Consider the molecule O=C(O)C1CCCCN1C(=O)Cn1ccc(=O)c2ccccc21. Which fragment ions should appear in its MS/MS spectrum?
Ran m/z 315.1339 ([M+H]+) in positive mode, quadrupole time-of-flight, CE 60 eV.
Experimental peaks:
mid-size peaks [5-30%]: 77.0388 [C6H5+], 82.0653 [C5H8N+], 84.0447 [C4H6NO+], 112.0760 [C6H10NO+], 114.0918 [C6H12NO+], 158.0603 [C10H8NO+], 178.0977, 204.0663 | big peaks [>30%]: 84.0810 [C5H10N+], 130.0657 [C9H8N+], 146.0604 [C9H8NO+], 159.0681 [C10H9NO+]
Collision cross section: 171.6
